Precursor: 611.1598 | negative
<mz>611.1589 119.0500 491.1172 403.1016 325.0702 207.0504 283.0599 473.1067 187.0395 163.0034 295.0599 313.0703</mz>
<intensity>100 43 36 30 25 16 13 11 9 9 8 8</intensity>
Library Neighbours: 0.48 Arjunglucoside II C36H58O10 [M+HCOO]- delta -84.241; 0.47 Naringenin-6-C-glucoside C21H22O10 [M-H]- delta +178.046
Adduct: [M-H]-
Formula: C27H32O16
Fragments: 491.1172 C23H23O12-, 403.1016 C20H19O9-, 119.0500 C8H7O-
Class: Carbohydrates and carbohydrate conjugates
Np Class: Shikimates and Phenylpropanoids; Flavonoids; Chalcones
Name: Hydroxysafflor Yellow A
Smiles: O=C1C(=C(O)C=Cc2ccc(O)cc2)C(O)=C(C2OC(CO)C(O)C(O)C2O)C(=O)C1(O)C1OC(CO)C(O)C(O)C1O
Instrument: Orbitrap ID-X, MSn scans merged into one pseudo-MS2
Collision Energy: NCE 20/30/40/60 merged
